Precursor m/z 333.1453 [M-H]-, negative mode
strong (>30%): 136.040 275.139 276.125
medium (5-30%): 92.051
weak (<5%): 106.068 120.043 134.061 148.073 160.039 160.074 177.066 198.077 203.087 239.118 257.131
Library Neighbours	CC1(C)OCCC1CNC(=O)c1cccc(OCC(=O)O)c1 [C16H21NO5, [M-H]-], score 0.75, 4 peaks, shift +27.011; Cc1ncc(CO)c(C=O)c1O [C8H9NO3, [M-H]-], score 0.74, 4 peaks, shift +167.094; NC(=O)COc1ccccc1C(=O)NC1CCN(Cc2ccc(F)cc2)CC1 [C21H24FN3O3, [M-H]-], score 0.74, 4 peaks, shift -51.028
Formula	C17H22N2O5
Smiles	c1(C(=O)N2CCOC3(CCCOC3)C2)cccc(OCC(N)=O)c1
Name	2-(3-{1,8-dioxa-4-azaspiro[5.5]undecane-4-carbonyl}phenoxy)acetamide
Instrument	Bruker timsTOF Pro 2
Collision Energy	40 eV
Ccs	176.4
